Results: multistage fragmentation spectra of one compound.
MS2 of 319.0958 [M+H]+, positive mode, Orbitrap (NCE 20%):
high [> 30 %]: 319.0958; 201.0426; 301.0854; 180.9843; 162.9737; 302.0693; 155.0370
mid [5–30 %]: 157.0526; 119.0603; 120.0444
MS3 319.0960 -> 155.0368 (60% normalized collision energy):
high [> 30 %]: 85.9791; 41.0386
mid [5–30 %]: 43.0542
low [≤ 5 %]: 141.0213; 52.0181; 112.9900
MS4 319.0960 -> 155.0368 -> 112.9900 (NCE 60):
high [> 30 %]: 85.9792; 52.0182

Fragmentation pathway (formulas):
C15H16ClN4O2+ -(C8H8N2O2)-> C7H8ClN2+ -(C3H6)-> C4H2ClN2+
- Assigned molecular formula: C15H15ClN4O2
- Candidate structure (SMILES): CC(C)c1ncc(Cl)c(C(=O)Nc2ccc(C(N)=O)cc2)n1
